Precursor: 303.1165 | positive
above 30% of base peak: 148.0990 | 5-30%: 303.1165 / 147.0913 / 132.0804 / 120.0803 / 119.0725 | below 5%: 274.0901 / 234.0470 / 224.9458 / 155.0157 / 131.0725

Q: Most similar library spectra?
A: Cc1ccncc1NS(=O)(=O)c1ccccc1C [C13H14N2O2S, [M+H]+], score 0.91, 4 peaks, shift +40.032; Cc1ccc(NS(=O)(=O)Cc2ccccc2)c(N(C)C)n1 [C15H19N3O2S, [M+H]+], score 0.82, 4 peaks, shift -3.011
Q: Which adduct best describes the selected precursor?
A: [M+H]+
Q: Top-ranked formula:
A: C16H18N2O2S
Q: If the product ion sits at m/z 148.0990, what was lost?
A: C7H7O2S
Q: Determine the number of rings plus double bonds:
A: 9
Q: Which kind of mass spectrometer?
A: Orbitrap ID-X
Q: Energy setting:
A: 20% (normalized)
